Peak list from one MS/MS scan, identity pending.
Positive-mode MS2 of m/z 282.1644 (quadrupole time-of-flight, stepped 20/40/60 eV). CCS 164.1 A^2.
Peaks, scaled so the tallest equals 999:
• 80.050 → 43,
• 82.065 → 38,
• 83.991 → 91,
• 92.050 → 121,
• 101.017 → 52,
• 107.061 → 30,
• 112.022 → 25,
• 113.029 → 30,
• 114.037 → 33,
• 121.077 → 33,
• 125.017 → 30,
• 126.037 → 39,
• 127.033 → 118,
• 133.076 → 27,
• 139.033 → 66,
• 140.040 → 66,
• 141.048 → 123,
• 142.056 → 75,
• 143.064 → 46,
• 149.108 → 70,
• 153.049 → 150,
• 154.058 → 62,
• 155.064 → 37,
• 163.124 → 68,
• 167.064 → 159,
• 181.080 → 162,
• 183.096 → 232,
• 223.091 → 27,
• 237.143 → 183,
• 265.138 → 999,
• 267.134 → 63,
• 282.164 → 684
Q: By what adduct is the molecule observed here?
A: [M+H]+
Q: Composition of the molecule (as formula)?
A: C14H23N3OS
Q: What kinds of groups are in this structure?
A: amide, thioether, imidazole
Q: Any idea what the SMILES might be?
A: C1CC1n1c(C(C)C)cnc1SC(C(N)=O)C(C)C
Q: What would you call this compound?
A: 2-{[1-cyclopropyl-5-(propan-2-yl)-1H-imidazol-2-yl]sulfanyl}-3-methylbutanamide
